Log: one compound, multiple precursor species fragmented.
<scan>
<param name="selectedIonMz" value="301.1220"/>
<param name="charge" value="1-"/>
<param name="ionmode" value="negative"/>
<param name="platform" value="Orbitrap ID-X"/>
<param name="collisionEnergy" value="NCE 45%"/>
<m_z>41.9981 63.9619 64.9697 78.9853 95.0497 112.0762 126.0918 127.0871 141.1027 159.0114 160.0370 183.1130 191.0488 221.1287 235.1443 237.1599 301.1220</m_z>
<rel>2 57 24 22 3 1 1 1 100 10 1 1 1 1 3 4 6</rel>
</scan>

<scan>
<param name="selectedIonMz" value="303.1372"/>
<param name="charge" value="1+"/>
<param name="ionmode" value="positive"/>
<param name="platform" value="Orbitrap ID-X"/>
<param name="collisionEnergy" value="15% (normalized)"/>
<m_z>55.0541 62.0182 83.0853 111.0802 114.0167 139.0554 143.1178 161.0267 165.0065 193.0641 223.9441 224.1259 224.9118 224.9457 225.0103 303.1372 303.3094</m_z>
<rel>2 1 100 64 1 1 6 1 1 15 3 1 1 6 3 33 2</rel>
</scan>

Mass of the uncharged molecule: 302.1293 from 301.1220 as [M-H]-, 302.1299 from 303.1372 as [M+H]+.
{"formula": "C13H22N2O4S", "fragments": "from the [M+H]+ precursor, 193.0641 C6H13N2O3S+, 143.1178 C7H15N2O+, 111.0802 C7H11O+, 83.0853 C6H11+", "smiles": "O=C(CC1CCS(=O)(=O)C1)NNC(=O)C1CCCCC1", "name": "N'-[2-(1,1-dioxidotetrahydro-3-thienyl)acetyl]cyclohexanecarbohydrazide"}
